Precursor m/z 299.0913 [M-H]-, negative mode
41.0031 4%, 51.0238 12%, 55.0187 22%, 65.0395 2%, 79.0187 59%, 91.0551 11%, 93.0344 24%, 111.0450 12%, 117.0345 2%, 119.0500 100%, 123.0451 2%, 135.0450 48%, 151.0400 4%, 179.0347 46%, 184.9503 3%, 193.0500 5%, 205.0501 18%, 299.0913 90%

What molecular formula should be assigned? C17H16O5
What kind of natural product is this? Shikimates and Phenylpropanoids / Flavonoids / Flavanones
Predicted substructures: ketone, phenol, benzene ring
Candidate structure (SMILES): Cc1c(O)c(C)c2c(c1O)C(=O)CC(c1ccc(O)cc1)O2
Any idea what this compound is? Farrerol
Which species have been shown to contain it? Rhododendron dauricum, Rhododendron farrerae and 3 more
MS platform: Orbitrap ID-X, MSn scans merged into one pseudo-MS2
Collision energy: merged NCE 20/30/40/60
